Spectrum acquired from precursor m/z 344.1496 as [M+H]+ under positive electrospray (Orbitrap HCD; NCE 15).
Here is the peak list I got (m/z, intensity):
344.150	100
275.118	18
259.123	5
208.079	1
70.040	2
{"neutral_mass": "343.1433", "formula": "C20H17N5O", "smiles": "c1nncn1NC(=O)c1cc(-c2ccc(CC)cc2)nc2ccccc12"}
